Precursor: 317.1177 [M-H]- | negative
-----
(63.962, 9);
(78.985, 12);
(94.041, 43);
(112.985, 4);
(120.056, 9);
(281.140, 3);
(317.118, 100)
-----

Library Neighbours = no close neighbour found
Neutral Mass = 318.1247
Formula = C16H19ClN4O
Fragments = 120.056 C6H6N3-; 94.041 C4H4N3-
Groups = amide; benzene ring; aryl chloride
Smiles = C(=O)(C1CCc2n[nH]nc2C1)N(C)C(C)c1ccc(Cl)cc1
Instrument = Orbitrap ID-X
Collision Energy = stepped or merged NCE 20/45/60
